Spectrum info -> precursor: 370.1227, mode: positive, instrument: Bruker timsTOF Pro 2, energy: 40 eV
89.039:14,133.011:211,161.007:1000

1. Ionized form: [M+H]+
2. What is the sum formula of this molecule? C19H19N3O3S
3. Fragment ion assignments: 161.007 C9H5OS+; 133.011 C8H5S+
4. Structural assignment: CC1OCCN(C(=O)c2ccc3sccc3c2)C1c1nc(C2CC2)no1
